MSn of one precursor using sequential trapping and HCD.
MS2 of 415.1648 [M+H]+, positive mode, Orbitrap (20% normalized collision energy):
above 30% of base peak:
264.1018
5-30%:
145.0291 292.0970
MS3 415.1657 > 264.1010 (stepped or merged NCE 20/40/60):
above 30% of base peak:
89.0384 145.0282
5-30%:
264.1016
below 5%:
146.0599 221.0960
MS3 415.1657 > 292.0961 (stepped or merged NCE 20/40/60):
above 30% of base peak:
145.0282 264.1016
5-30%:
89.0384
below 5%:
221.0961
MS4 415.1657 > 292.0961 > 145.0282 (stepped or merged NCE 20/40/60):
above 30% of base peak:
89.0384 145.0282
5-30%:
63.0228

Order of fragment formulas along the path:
C25H23N2O4+ -(C8H9NO2)-> C17H14NO2+
C25H23N2O4+ -(C7H9NO)-> C18H14NO3+ -(C9H9NO)-> C9H5O2+
{"formula": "C25H22N2O4", "smiles": "COc1cccc(NC(=O)C(Cc2ccccc2)NC(=O)c2cc3ccccc3o2)c1", "name": "EiM08-08779"}
